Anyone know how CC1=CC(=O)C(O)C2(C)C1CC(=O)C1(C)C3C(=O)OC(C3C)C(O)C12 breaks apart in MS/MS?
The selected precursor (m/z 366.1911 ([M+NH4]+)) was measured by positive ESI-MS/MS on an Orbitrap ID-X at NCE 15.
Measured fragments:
301.142:22 "C18H21O4+"; 303.159:36 "C18H23O4+"; 331.153:98 "C19H23O5+"; 349.164:1000 "C19H25O6+"
